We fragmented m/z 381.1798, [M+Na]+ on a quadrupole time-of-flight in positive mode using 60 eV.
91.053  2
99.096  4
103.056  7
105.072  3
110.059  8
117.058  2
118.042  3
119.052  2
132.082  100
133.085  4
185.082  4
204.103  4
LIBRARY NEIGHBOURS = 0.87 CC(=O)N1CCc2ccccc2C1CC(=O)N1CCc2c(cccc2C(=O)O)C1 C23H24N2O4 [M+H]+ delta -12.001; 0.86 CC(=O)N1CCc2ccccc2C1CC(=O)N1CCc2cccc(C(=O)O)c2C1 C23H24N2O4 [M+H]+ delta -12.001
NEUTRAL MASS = 358.1893
CANDIDATE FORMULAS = C14H32Cl2N4O2 (+1.0 ppm), C20H26N2O4 (+3.7 ppm), C15H26F4N2O3 (+7.3 ppm), C13H31FN4O2S2 (+9.3 ppm), C18H26N6S (-9.5 ppm); 54 CHNOPSFCl formulas within 10 ppm
FORMULA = C20H26N2O4
SMILES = CC(=O)N1CCc2ccccc2C1CC(=O)N1CC(C(=O)O)CC1(C)C
